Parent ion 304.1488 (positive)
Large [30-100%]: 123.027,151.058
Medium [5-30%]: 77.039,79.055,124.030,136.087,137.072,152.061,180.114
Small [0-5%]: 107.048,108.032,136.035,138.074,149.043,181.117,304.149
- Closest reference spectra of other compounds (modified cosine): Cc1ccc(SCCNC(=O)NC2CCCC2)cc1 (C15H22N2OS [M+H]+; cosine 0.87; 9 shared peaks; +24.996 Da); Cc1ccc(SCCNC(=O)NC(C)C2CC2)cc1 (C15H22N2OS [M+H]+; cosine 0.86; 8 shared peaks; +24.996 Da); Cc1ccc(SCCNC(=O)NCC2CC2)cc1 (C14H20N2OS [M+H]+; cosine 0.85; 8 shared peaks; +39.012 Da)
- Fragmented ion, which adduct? [M+H]+
- What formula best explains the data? C16H21N3OS
- Report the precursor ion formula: C16H22N3OS+
- Major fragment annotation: 180.114 C9H14N3O+; 151.058 C9H11S+; 123.027 C7H7S+
- Do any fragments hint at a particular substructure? 77.039 = phenyl
- Inferred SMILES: CCCc1cc(C(=O)NCCSc2ccc(C)cc2)[nH]n1
- Instrument: Bruker timsTOF Pro 2
- Collision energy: stepped 20/40/60 eV
- CCS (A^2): 176.3
